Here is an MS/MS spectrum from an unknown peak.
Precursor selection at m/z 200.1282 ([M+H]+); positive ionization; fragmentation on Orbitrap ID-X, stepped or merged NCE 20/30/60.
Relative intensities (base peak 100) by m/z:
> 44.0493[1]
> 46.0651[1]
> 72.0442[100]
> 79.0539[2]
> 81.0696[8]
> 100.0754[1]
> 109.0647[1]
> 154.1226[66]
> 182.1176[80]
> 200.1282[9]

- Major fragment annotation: 182.1176 C10H16NO2+, 154.1226 C9H16NO+, 72.0442 C3H6NO+
- Formula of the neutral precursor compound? C10H17NO3
- Which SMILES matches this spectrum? CN(C)C(=O)C1CCC(C(=O)O)CC1
- Name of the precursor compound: 4-(dimethylcarbamoyl)cyclohexane-1-carboxylic acid
